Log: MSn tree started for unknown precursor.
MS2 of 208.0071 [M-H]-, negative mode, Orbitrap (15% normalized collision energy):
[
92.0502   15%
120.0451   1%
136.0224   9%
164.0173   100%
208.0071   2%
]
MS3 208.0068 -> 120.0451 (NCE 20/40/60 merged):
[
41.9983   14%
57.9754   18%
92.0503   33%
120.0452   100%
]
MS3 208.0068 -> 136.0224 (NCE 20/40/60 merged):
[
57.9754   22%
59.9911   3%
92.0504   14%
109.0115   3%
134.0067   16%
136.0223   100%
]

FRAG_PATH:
C9H6NO3S- -(C2O3)-> C7H6NS-
{"formula": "C9H7NO3S", "smiles": "O=C(O)Cn1sc(=O)c2ccccc21"}
